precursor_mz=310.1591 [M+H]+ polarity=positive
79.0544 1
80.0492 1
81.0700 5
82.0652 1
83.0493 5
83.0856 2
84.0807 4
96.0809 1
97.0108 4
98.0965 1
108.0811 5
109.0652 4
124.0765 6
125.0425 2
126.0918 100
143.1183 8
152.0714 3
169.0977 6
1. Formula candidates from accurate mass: C15H23N3O2S (+2.3 ppm), C13H28NO3PS (-3.0 ppm), C12H22ClF2N5 (-4.4 ppm), C17H21F2NO2 (-7.2 ppm); 25 CHNOPSFCl formulas within 10 ppm
2. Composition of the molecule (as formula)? C15H23N3O2S
3. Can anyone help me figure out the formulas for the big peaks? 169.0977 C8H13N2O2+, 143.1183 C7H15N2O+, 126.0918 C7H12NO+, 124.0765 C7H10NO+, 109.0652 C7H9O+, 108.0811 C7H10N+, 83.0493 C5H7O+, 81.0700 C6H9+
4. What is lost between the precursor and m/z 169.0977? C7H11NS
5. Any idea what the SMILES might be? C1CCC(CC(N)=O)CN1C(=O)NC(C)Cc1ccsc1
6. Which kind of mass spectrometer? Bruker timsTOF Pro 2
7. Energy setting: 40 eV
8. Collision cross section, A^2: 166.3
